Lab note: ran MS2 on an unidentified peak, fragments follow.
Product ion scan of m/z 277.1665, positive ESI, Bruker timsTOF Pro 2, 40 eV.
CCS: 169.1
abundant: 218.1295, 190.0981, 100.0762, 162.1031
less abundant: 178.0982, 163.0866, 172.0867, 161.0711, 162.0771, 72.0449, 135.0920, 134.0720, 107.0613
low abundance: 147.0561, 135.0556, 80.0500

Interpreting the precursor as [M+H]+ gives M = 277.1665 - 1.0073, i.e. 276.1592 Da.
With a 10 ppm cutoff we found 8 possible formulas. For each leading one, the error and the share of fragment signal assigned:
C14H20N4O2 +2.2 ppm, 98%
C12H25N2O3P -3.8 ppm, 85%
C13H25ClN2O2 -4.5 ppm, 84%
C14H20N4O2 accounts for the largest share of fragment intensity and is selected (+2.2 ppm, RDBE 7).
My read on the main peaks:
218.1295 C12H16N3O+, loss of C2H5NO
190.0981 C10H12N3O+, loss of C4H9NO
178.0982 C9H12N3O+, loss of C5H9NO
162.1031 C9H12N3+, loss of C5H9NO2
100.0762 C5H10NO+, loss of C9H11N3O
Putative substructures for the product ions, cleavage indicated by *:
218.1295 *CCCn1nc(CC)c(CC)c(C#N)c1=O
190.0981 *Cn1nc(CC)c(CC)c(C#N)c1=O
178.0982 *n1nc(CC)c(CC)c(C#N)c1=O
100.0762 *CCCNC(C)=O
It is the C14H20N4O2 compound drawn as CCc1nn(CCCNC(C)=O)c(=O)c(C#N)c1CC.
